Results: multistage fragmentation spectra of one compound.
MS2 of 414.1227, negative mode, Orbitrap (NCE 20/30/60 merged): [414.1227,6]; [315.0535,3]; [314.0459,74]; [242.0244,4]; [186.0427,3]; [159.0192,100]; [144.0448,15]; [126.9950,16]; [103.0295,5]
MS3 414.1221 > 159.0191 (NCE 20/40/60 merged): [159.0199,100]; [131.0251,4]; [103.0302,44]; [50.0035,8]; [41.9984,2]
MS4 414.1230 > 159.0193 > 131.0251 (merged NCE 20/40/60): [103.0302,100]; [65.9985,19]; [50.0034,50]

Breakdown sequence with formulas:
C21H21ClN3O4- -(C13H18ClNO2)-> C8H3N2O2- -(CO)-> C7H3N2O-
adduct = [M-H]-
formula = C21H22ClN3O4
smiles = CC(Oc1ccccc1Cl)C(=O)Nc1ccc2onc(CN3CCOCC3)c2c1
